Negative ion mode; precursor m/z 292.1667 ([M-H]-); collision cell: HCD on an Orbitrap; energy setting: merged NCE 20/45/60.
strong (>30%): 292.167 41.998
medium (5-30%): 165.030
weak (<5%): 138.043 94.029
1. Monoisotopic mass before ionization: 293.1739
2. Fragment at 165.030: C7H5N2O3-
3. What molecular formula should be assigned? C15H23N3O3
4. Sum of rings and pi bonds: 6
5. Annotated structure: Cc1[nH]c(=O)[nH]c(=O)c1CC(=O)N1CC(C)CCCC1C
